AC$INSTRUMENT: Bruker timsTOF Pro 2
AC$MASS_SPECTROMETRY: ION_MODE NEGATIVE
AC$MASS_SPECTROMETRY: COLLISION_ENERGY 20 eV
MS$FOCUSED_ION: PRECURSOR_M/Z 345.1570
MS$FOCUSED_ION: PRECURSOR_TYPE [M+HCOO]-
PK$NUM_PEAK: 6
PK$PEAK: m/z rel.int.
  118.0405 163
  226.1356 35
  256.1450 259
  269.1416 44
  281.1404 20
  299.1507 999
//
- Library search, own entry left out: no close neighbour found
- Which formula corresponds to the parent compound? C16H20N4O2
- State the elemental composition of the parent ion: C17H21N4O4-
- Major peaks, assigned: 299.1507 C16H19N4O2-; 256.1450 C15H18N3O-; 118.0405 C6H4N3-
- Structure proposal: N#Cc1cc(N2CCC(C3OCCC3C(N)=O)CC2)ccn1
